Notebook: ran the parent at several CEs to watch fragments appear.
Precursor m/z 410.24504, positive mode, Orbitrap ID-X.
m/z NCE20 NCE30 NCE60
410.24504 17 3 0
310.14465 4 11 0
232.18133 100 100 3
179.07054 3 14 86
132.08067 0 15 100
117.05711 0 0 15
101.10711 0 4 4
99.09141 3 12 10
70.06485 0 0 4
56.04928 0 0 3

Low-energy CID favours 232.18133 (C14H22N3+), whereas high-energy CID favours 132.08067 (C9H10N+).
ADDUCT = [M+H]+
FRAGMENTS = 310.14465 C19H20NO3+, 232.18133 C14H22N3+, 179.07054 C10H11O3+, 132.08067 C9H10N+, 117.05711 C8H7N+, 99.09141 C5H11N2+
FORMULA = C24H31N3O3
CLASS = Benzene and substituted derivatives / Benzoic acids and derivatives
SMILES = CC(C)c1cc(C(=O)N2Cc3ccc(CN4CCN(C)CC4)cc3C2)c(O)cc1O
NAME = Onalespib
